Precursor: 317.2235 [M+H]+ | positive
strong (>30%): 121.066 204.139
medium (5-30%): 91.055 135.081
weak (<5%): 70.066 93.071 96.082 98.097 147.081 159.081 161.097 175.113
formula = C19H28N2O2
smiles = COc1ccccc1CC1CCCN1CC(=O)NC1CCCC1
instrument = Bruker timsTOF Pro 2
collision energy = 40 eV
